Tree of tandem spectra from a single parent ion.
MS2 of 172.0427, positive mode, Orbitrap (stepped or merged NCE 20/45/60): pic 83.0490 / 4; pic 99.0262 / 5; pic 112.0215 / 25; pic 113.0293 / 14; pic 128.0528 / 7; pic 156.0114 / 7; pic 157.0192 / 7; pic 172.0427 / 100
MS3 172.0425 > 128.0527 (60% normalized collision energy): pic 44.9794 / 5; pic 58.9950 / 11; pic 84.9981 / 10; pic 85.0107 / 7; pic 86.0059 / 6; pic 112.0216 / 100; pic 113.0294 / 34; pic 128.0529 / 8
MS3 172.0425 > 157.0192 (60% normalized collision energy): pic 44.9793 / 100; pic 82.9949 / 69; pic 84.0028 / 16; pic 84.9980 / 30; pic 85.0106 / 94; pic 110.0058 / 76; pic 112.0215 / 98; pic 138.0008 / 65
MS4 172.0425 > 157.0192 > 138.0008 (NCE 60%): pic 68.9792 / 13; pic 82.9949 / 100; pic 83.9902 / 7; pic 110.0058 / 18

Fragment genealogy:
C7H10NO2S+ -(CO2)-> C6H10NS+
C7H10NO2S+ -(CH3)-> C6H7NO2S+ -(H3O)-> C6H4NOS+
ADDUCT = [M+H]+
FORMULA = C7H9NO2S
SMILES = CC(C)c1ncsc1C(=O)O
NAME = 4-Isopropylthiazole-5-carboxylic acid
